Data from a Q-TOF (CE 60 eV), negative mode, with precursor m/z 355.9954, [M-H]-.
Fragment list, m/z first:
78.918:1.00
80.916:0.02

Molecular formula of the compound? C14H16BrNO3S. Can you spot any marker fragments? 78.918 = bromide. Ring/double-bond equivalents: 7. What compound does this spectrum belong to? 3-[3-(3-bromophenyl)propanamido]thiolane-3-carboxylic acid. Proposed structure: O=C(CCc1cccc(Br)c1)NC1(C(=O)O)CCSC1.
